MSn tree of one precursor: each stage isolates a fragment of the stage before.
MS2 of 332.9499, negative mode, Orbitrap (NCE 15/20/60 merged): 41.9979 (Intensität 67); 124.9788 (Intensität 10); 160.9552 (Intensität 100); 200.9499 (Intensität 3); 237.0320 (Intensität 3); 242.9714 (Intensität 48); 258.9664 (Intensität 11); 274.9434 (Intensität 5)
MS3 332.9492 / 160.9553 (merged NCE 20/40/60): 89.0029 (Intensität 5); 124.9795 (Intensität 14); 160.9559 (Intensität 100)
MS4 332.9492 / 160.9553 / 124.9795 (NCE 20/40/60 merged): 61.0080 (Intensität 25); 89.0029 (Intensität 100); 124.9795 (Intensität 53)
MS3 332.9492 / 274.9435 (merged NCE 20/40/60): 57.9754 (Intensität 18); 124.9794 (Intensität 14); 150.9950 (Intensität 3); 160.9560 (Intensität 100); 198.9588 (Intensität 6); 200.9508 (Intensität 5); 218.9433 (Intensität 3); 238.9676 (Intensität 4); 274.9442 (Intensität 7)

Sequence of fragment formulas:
C11H7Cl2N2O4S-, minus C2H2O2 gives C9H5Cl2N2O2S-
- So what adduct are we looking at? [M-H]-
- Candidate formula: C11H8Cl2N2O4S
- Structure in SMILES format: O=C(O)CSc1nnc(COc2ccc(Cl)cc2Cl)o1
